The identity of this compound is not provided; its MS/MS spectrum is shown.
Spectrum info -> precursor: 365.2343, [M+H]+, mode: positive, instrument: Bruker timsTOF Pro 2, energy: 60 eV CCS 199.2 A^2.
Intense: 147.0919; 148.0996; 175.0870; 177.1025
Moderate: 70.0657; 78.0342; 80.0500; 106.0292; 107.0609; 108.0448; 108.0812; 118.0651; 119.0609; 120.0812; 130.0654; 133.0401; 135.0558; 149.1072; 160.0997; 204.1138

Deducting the [M+H]+ adduct from the precursor gives 365.2343 - 1.0073 = 364.2270 Da.
Entry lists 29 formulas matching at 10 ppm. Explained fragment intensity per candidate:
C19H29FN4O2 -1.2 ppm, 100%
C22H28N4O +2.0 ppm, 100%
C20H33N2O2P -2.6 ppm, 100%
Rather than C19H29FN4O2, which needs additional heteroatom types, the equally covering C22H28N4O is selected (+2.0 ppm, RDBE 11).
Reading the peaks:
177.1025 C10H13N2O+, loss of C12H16N2
175.0870 C10H11N2O+, loss of C12H18N2
149.1072 C9H13N2+, loss of C13H16N2O
148.0996 C9H12N2+, loss of C13H17N2O
147.0919 C9H11N2+, loss of C13H18N2O
135.0558 C7H7N2O+, loss of C15H22N2
120.0812 C8H10N+, loss of C14H19N3O
78.0342 C5H4N+, loss of C17H25N3O
70.0657 C4H8N+, loss of C18H21N3O; pyrrolinium (proline/pyrrolidine immonium)
Annotation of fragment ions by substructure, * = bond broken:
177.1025 *C(=O)c1ccc(N2CCCC2)nc1
175.0870 *C(=O)c1ccc(N2CCCC2)nc1
149.1072 *c1ccc(N2CCCC2)nc1
148.0996 *c1ccc(N2CCCC2)nc1
The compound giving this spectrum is 2-ethyl-4-phenyl-1-[6-(pyrrolidin-1-yl)pyridine-3-carbonyl]piperazine, C22H28N4O, SMILES N1(c2ccccc2)CCN(C(=O)c2ccc(N3CCCC3)nc2)C(CC)C1.
